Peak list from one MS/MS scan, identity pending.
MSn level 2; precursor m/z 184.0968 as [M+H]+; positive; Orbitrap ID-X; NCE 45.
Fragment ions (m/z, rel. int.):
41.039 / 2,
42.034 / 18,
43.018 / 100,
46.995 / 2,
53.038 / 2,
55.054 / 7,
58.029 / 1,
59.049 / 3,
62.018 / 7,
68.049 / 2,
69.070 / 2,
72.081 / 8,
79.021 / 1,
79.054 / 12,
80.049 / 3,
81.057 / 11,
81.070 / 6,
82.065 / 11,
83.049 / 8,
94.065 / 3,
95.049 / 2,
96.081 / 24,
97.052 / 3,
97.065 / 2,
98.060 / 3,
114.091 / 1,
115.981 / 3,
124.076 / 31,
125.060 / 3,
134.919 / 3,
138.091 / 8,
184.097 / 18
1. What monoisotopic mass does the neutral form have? 183.0895
2. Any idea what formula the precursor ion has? C9H14NO3+
3. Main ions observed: 138.091 C8H12NO+, 124.076 C7H10NO+, 98.060 C5H8NO+, 97.052 C5H7NO+, 96.081 C6H10N+, 59.049 C3H7O+, 55.054 C4H7+, 43.018 C2H3O+
4. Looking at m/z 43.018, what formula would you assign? C2H3O+
5. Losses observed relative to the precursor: CH2O2 (formic acid (or H2O + CO)) to 138.091
6. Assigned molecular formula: C9H13NO3
7. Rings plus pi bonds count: 4
8. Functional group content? carboxylic acid
9. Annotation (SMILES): Cc1noc(C)c1C(C)(C)C(=O)O
